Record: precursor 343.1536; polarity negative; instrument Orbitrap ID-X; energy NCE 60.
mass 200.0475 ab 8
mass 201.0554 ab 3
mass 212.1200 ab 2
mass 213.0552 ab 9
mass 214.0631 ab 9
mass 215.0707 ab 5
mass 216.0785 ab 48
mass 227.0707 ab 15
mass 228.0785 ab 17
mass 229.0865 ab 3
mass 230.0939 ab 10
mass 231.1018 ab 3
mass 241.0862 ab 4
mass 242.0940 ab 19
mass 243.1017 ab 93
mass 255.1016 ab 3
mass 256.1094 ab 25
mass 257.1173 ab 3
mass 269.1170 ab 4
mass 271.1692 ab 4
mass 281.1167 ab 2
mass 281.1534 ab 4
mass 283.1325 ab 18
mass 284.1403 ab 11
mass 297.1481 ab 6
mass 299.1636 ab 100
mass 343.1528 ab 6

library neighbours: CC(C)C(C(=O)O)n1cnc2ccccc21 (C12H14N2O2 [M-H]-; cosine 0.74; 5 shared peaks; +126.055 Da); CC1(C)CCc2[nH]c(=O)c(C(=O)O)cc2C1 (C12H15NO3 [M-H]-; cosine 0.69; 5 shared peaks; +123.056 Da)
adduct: [M-H]-
formula: C20H24O5
name: Galdosol
smiles: CC(C)c1cc2c(c(O)c1O)C13CCCC(C)(C)C1C(OC3=O)C2=O
main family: Lamiaceae
